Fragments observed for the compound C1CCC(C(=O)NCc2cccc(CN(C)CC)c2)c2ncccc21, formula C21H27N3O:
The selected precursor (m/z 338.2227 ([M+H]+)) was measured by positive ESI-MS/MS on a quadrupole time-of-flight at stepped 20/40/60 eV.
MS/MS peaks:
338.224=100|132.082=47|105.071=33|279.150=28|117.058=14|130.066=12|120.082=9|160.077=7|121.068=7|179.155=6|234.129=5|77.040=5
